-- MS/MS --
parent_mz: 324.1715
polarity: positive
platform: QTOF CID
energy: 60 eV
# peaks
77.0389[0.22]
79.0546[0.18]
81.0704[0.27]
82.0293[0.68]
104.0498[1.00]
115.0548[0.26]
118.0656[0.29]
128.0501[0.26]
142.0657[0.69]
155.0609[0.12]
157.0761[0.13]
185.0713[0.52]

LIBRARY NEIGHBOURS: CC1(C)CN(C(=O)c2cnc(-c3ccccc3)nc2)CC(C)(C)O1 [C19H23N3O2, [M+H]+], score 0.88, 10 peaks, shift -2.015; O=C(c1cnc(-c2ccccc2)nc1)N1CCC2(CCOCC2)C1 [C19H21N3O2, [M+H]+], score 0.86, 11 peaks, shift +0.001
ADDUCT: [M+H]+
CANDIDATE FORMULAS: C13H27Cl2N5 (-0.4 ppm), C17H26NO3P (-2.5 ppm), C19H21N3O2 (+2.6 ppm), C14H19F2N7 (-8.6 ppm), C12H26N3O5P (+10.0 ppm); 29 CHNOPSFCl formulas within 10 ppm
FORMULA: C19H21N3O2
FRAGMENTS: 185.0713 C11H9N2O+; 157.0761 C10H9N2+; 118.0656 C8H8N+; 104.0498 C7H6N+; 82.0293 C4H4NO+; 81.0704 C6H9+; 79.0546 C6H7+; 77.0389 C6H5+
GROUPS: amide, benzene ring, morpholine, pyrimidine
SMILES: O=C(c1cnc(-c2ccccc2)nc1)N1CCOC2(CCCC2)C1
